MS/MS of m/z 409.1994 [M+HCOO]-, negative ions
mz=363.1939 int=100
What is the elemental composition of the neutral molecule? C20H24N6O
Groups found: amide, benzene ring, piperidine, imidazole
Proposed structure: CC(C)(C(=O)N1CCC(c2nc(-c3ccccc3)n[nH]2)CC1)c1cnc[nH]1
Instrument: Orbitrap ID-X
Energy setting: NCE 15
